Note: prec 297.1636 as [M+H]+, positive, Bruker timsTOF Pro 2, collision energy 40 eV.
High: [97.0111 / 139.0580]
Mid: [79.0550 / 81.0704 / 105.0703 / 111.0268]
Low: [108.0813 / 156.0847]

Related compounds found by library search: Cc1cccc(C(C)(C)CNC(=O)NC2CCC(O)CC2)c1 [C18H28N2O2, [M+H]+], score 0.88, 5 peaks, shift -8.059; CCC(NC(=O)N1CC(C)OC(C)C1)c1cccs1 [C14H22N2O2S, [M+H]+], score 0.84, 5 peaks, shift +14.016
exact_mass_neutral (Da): 296.1558
Formulas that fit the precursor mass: C15H21F5 (-0.1 ppm), C8H24N8S2 (-0.7 ppm), C15H24N2O2S (+1.6 ppm), C14H29ClO2S (-4.6 ppm); 24 CHNOPSFCl formulas within 10 ppm
Q: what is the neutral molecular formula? C15H24N2O2S
Annotate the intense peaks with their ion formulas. 156.0847 C8H14NS+; 139.0580 C8H11S+; 111.0268 C6H7S+; 97.0111 C5H5S+; 81.0704 C6H9+; 79.0550 C6H7+
Top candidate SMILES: CC(CNC(=O)NC1CCC(O)CC1)Cc1cccs1
State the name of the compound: 1-(4-hydroxycyclohexyl)-3-[2-methyl-3-(thiophen-2-yl)propyl]urea
